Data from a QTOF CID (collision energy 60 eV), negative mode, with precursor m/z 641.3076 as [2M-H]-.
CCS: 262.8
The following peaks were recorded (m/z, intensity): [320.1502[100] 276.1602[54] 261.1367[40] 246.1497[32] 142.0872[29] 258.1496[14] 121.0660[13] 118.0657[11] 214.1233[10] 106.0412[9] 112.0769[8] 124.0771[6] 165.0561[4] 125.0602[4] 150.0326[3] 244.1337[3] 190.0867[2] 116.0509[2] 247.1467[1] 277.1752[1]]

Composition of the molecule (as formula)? C17H23NO5. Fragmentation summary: 320.1502 C17H22NO5-, 276.1602 C16H22NO3-, 258.1496 C16H20NO2-, 246.1497 C15H20NO2-, 142.0872 C7H12NO2-. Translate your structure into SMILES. COc1cc(C(=O)O)ccc1CCNC(=O)C1CCOC(C)C1.
